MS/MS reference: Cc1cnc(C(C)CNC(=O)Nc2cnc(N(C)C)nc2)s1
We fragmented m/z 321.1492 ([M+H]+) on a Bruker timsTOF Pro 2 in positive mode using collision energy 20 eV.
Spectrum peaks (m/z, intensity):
128.054	5.9
139.099	6.6
140.054	4.3
157.080	49.7
165.078	100.0
183.060	18.4
Collision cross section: 180.6
